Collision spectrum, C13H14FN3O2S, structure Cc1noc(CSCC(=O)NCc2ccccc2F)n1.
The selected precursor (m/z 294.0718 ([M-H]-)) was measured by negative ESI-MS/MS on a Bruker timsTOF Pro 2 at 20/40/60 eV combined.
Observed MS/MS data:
BEGIN PEAKS
84.9987 = 3
95.0296 = 6
96.0087 = 3
97.0398 = 14
102.0020 = 100
112.9838 = 4
128.0045 = 4
146.0627 = 4
END PEAKS
Collision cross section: 162.3
